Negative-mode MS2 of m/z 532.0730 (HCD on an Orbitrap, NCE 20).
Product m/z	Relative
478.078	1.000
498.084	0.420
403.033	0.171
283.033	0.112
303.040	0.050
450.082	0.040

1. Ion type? [M-H]-
2. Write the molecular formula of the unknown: C23H15F8N3OS
